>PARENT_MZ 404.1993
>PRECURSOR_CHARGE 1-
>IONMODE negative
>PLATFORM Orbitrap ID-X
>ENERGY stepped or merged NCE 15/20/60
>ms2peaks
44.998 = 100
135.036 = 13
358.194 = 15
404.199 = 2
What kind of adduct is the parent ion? [M+HCOO]-
Which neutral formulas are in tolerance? C20H26FN3O2 (+0.5 ppm), C23H25N3O (+3.7 ppm), C10H27F2N9OS (-4.6 ppm), C19H31ClFNO2 (-4.6 ppm); 20 CHNOPSFCl formulas within 5 ppm
From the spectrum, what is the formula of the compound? C20H26FN3O2
Neutral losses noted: CH2O2 (formic acid from the adduct) to 358.194
Structure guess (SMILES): COC1CCCC1CNC(=O)C1CCN(c2ccc(C#N)cc2F)CC1
